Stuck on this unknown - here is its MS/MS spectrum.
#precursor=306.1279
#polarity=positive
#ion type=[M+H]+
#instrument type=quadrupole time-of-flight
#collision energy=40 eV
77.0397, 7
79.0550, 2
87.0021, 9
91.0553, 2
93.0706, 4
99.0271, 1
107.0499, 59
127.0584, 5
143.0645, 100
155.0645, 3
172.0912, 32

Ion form [M+H]+; neutral M computed as 306.1279 - 1.0073 = 305.1206.
40 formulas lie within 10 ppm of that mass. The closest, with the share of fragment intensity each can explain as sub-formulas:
C8H19N9S2 +0.5 ppm, 100%
C15H19N3O2S +2.7 ppm, 100%
C10H20ClN7S +5.5 ppm, 100%
C12H23N3O2S2 -8.3 ppm, 100%
C15H19N3O2S and C8H19N9S2 explain the fragments about equally well. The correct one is C15H19N3O2S (+2.7 ppm, RDBE 8).
Assign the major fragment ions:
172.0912 C7H14N3S+, loss of C8H6O2
143.0645 C6H11N2S+, loss of C9H9NO2
107.0499 C7H7O+, loss of C8H13N3OS
93.0706 C7H9+, loss of C8H11N3O2S
87.0021 C2H3N2S+, loss of C13H17NO2
77.0397 C6H5+, loss of C9H15N3O2S; phenyl
Substructure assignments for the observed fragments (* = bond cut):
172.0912 *NCc1nnc(C(C)(C)C)s1
143.0645 *c1nnc(C(C)(C)C)s1
107.0499 *Cc1cccc(O)c1
93.0706 *Cc1cccc(*)c1
Thus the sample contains N-[(5-tert-butyl-1,3,4-thiadiazol-2-yl)methyl]-2-(3-hydroxyphenyl)acetamide (C15H19N3O2S), drawn as C(=O)(Cc1cccc(O)c1)NCc1nnc(C(C)(C)C)s1.
